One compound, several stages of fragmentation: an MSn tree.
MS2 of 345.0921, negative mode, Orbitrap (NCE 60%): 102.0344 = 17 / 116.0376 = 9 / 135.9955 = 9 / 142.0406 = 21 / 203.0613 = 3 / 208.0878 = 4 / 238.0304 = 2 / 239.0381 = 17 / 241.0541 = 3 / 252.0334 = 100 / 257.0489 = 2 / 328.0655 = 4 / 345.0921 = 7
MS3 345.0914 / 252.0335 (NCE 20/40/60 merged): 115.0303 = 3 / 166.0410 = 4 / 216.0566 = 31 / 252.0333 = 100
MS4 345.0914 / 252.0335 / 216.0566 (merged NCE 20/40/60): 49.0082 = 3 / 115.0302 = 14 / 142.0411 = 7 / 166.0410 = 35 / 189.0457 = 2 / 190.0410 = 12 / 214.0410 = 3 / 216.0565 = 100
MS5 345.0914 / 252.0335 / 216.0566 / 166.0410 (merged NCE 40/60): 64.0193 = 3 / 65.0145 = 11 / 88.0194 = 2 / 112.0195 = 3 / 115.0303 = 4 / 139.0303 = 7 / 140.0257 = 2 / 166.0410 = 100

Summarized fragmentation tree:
C20H14ClN4-, minus C6H7N gives C14H7ClN3-, minus ClH gives C14H6N3-, minus C4H2 gives C10H4N3-
ADDUCT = [M-H]-
FORMULA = C20H15ClN4
SMILES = Clc1ccc(-c2nc(NCc3cccnc3)c3ccccc3n2)cc1
